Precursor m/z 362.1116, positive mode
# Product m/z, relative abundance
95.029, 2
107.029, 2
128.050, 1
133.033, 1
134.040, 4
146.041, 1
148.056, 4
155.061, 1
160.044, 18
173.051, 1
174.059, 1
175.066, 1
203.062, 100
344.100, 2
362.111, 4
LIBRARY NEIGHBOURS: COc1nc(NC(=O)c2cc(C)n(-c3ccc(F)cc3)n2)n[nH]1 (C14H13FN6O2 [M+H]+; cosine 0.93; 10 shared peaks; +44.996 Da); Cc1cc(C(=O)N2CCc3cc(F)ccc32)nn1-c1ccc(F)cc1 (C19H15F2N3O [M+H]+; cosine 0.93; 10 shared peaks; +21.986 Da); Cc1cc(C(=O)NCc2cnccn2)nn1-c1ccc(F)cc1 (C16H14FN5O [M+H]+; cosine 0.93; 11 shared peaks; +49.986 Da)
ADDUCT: [M+H]+
CANDIDATE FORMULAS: C18H14F3N3O2 (+1.4 ppm), C10H18F3N5O4S (+3.2 ppm), C13H20F4NO4P (-6.3 ppm), C20H21ClFNS (-6.7 ppm), C9H18ClF2N7O4 (-9.3 ppm); 103 CHNOPSFCl formulas within 10 ppm
FORMULA: C18H14F3N3O2
SMILES: c1cc(NC(=O)c2cc(C)n(-c3cccc(F)c3)n2)ccc1OC(F)F
INSTRUMENT: Bruker timsTOF Pro 2
COLLISION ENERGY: 20/40/60 eV combined
CCS: 188.6
